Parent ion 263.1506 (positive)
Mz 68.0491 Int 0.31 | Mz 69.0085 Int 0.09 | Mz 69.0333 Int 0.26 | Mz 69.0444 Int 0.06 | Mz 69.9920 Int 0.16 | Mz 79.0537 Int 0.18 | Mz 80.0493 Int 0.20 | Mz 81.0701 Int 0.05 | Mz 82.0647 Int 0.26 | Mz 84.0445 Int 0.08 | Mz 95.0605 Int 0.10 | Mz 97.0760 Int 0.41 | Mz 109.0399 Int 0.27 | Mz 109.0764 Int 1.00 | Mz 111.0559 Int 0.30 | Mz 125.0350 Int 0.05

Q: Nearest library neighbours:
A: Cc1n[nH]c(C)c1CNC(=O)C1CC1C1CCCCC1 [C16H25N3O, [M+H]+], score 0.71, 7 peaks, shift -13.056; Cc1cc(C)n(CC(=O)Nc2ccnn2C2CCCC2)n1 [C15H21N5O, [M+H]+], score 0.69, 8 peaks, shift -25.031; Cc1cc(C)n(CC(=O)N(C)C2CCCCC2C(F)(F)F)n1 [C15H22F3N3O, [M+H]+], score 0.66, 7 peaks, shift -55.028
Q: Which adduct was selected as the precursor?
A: [M+H]+
Q: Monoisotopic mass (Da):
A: 262.1430
Q: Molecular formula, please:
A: C13H18N4O2
Q: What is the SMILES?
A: n1(CC(C)C(=O)Nc2cc(C)on2)nc(C)cc1C
Q: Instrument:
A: Bruker timsTOF Pro 2
Q: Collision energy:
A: 60 eV
Q: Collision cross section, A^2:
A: 159.5
